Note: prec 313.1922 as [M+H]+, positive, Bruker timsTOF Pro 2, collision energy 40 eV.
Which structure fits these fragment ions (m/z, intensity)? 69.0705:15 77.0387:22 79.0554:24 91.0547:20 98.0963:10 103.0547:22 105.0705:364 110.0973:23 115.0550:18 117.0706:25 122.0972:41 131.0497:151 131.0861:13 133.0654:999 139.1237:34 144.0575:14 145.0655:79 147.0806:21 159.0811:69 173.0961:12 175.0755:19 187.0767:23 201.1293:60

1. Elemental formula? C19H24N2O2
2. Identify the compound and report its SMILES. CC(C1CC1)N(CCC#N)C(=O)CC1CCOc2ccccc21
